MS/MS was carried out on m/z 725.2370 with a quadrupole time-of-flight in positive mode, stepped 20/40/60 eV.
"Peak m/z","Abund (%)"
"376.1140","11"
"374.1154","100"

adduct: [2M+Na]+
neutral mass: 351.1253
formula: C16H21N3O4S
